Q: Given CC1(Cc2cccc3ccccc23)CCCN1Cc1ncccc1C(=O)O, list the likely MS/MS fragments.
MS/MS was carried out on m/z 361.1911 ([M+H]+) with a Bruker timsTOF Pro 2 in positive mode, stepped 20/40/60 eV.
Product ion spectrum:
major: [141.0706; 361.1915]
moderate: [136.0401; 153.0690; 165.0700; 167.0867]
minor: [115.0551; 124.0401; 152.0628; 155.0862; 166.0775; 219.1136]
Ion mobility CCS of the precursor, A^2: 178.6
